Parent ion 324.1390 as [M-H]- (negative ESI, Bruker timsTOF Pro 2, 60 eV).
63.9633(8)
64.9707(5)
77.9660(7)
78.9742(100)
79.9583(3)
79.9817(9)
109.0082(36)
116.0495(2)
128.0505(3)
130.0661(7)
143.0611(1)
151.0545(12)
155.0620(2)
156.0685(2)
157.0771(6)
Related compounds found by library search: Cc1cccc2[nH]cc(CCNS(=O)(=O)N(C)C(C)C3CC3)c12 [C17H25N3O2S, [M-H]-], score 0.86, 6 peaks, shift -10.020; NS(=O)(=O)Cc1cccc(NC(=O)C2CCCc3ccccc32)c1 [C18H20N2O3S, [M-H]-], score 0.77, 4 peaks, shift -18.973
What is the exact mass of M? 325.1460
What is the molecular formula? C15H23N3O3S
What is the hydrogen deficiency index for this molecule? 6
Write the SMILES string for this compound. CC(C)N(C)S(=O)(=O)NC(CO)Cc1c[nH]c2ccccc12
